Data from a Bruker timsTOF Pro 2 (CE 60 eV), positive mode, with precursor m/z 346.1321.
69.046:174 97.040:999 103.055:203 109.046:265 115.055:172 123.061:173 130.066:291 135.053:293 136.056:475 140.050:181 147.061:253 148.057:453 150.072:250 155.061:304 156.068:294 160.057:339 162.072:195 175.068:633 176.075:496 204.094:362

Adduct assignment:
[M+H]+
Elemental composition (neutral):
C16H16FN5O3
Label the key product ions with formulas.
204.094 C11H11FN3+, 175.068 C10H8FN2+, 160.057 C10H7FN+, 140.050 C10H6N+, 109.046 C7H6F+, 97.040 C4H5N2O+, 69.046 C3H5N2+
Product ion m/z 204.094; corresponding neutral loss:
C5H6N2O3
Assigned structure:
Cc1ccc(F)c(-c2cc(NC(=O)COCc3nc(C)no3)[nH]n2)c1
